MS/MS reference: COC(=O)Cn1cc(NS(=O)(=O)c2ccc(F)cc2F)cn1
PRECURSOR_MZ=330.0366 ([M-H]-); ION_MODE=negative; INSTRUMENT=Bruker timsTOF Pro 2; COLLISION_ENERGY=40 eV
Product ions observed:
- dominant [> 30 %]: 113.020; 176.982
- intermediate [5–30 %]: 93.015; 159.036; 186.047; 250.009; 257.007; 270.017
- minor [≤ 5 %]: 120.027; 133.033; 237.003
